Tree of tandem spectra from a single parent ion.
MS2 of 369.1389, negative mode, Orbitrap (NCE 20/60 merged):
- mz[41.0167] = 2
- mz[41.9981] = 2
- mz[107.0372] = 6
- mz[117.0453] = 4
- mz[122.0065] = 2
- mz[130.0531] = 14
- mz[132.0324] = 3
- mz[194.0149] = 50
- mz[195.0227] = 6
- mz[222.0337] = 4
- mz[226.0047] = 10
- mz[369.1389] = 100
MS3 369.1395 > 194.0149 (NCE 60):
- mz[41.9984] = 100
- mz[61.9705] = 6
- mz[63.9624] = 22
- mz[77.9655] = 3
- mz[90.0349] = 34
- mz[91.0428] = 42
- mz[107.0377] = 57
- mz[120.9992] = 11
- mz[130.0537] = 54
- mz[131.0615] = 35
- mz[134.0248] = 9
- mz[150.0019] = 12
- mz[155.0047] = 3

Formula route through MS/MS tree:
C19H21N4O2S- -(C11H15N2)-> C8H6N2O2S-
{"adduct": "[M-H]-", "formula": "C19H22N4O2S", "smiles": "Cc1ccccc1N1CCN(CC2=NS(=O)(=O)c3ccccc3N2)CC1"}
